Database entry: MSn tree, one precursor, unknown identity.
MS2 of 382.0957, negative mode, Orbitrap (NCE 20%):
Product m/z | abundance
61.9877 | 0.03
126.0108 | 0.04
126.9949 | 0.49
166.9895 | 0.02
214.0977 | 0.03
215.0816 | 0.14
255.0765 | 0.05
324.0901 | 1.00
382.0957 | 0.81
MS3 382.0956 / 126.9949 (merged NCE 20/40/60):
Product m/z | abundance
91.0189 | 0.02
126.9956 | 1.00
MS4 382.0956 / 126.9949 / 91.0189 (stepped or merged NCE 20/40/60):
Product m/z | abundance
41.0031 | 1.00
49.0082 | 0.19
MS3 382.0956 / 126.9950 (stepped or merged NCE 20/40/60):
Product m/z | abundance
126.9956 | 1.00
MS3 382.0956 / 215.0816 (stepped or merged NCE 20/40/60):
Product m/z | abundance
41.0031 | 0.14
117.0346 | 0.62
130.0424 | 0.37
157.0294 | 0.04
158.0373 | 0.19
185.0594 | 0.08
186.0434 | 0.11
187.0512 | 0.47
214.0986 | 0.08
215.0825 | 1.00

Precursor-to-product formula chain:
C20H17ClN3O3-, minus C14H13N3O2 gives C6H4ClO-, minus ClH gives C6H3O-
Q: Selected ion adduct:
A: [M-H]-
Q: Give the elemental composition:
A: C20H18ClN3O3
Q: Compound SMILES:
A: CCOc1ccc(-c2cccc(NC(=O)COc3ccc(Cl)cc3)c2)nn1
